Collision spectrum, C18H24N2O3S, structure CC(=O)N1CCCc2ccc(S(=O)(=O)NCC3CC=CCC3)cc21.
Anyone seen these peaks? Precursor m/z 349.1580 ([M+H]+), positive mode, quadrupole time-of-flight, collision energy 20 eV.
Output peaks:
(95.0856,444)|(110.0967,128)|(146.0600,22)|(174.0919,610)|(222.0587,101)|
(238.0536,748)|(240.0526,64)|(255.0801,873)|(256.0794,193)|(257.0776,89)|
(267.0801,460)|(269.0784,37)|(349.1580,999)
